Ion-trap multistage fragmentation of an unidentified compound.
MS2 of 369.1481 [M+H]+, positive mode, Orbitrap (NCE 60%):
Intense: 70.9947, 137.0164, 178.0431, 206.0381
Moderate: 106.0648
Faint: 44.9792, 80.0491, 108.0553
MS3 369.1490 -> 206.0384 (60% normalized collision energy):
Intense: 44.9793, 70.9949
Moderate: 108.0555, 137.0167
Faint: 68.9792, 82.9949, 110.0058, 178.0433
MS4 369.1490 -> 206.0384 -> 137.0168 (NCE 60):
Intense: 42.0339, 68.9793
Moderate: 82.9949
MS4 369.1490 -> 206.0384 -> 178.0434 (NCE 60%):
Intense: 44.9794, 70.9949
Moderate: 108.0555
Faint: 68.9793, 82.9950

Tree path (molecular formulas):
C18H21N6OS+ -(C9H13N3)-> C9H8N3OS+ -(C3H3NO)-> C6H5N2S+
C18H21N6OS+ -(C9H13N3)-> C9H8N3OS+ -(CO)-> C8H8N3S+
- Formula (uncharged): C18H20N6OS
- What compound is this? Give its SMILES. c1(C(=O)N2CCNCC2c2cccnc2)sc(-c2cnn(C)c2)nc1C
